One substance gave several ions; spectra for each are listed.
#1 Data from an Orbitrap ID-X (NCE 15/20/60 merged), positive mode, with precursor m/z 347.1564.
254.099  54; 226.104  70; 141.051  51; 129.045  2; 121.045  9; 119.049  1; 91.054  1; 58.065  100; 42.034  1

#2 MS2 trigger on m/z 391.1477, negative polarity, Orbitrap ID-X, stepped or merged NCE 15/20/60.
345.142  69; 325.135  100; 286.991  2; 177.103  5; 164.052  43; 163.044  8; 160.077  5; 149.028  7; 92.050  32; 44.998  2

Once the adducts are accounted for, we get 346.1491 from 347.1564 as [M+H]+, 346.1495 from 391.1477 as [M+HCOO]-.
- Empirical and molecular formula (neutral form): C19H20F2N2O2
- Give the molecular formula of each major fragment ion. from the [M+HCOO]- precursor, 345.142 C19H19F2N2O2-, 325.135 C19H18FN2O2-, 164.052 C9H7FNO-, 163.044 C9H6FNO-, 92.050 C6H6N-
- Connectivity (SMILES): CC(C(=O)NC(C)(C)C(=O)Nc1ccccc1)c1c(F)cccc1F
